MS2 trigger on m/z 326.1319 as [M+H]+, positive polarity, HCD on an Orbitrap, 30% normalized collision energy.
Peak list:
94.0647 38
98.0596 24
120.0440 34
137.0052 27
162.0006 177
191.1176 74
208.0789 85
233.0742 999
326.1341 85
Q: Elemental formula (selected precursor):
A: C18H20N3OS+
Q: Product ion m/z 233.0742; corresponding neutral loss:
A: C6H7N
Q: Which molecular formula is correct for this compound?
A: C18H19N3OS
Q: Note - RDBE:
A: 11
Q: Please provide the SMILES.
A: O=C(c1ccc(NC(=S)Nc2ccccc2)cc1)N1CCCC1
Q: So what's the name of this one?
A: N-phenyl-N'-[4-(1-pyrrolidinylcarbonyl)phenyl]thiourea
